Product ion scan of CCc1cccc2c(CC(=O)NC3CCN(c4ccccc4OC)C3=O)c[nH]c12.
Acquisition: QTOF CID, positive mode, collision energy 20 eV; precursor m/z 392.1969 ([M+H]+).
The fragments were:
(136.0761 8) C8H10NO+; (158.0968 56) C11H12N+; (186.0918 10) C12H12NO+; (207.1133 100) C11H15N2O2+; (392.1977 38) C23H26N3O3+
Ion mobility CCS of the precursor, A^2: 198.7
